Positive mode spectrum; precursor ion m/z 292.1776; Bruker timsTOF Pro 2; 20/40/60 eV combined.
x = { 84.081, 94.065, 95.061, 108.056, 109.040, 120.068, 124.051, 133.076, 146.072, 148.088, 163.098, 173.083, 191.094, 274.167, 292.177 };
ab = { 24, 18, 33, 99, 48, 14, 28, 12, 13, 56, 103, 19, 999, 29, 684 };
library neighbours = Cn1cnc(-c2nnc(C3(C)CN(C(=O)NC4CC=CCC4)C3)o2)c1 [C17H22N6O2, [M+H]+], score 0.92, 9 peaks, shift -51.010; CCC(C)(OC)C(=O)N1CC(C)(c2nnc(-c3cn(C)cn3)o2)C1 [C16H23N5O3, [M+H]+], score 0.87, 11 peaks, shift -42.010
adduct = [M+H]+
neutral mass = 291.1695
formula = C14H21N5O2
name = (2R)-1-{3-methyl-3-[5-(1-methyl-1H-imidazol-4-yl)-1,3,4-oxadiazol-2-yl]azetidin-1-yl}butan-2-ol
smiles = CCC(O)CN1CC(C)(c2nnc(-c3cn(C)cn3)o2)C1
